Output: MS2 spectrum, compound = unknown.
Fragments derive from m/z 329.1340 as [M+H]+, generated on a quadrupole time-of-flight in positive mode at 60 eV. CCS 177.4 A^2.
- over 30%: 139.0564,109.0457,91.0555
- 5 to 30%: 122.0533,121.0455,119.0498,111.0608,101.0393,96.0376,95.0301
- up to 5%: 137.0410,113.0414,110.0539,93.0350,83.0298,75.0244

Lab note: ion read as [M+H]+, so M = 329.1340 - 1.0073 = 328.1267 Da.
Accurate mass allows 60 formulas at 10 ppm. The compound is C15H21FN2O3S (+3.1 ppm, 6 rings plus double bonds).
The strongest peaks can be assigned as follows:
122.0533 C8H7F+, loss of C7H15N2O3S
121.0455 C8H6F+, loss of C7H16N2O3S
109.0457 C7H6F+, loss of C8H16N2O3S; fluorobenzyl
96.0376 C6H5F+, loss of C9H17N2O3S
95.0301 C6H4F+, loss of C9H18N2O3S
Candidate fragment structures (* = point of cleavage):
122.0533 *c1ccc(C(*)C)cc1F
121.0455 *c1ccc(C(*)C)cc1F
96.0376 *c1ccc(*)c(F)c1
95.0301 *c1ccc(*)c(F)c1
Name: 3-(cyclobutylmethyl)-1-[1-(3-fluoro-4-methanesulfonylphenyl)ethyl]urea; Formula: C15H21FN2O3S; SMILES: CC(NC(=O)NCC1CCC1)c1ccc(S(C)(=O)=O)c(F)c1
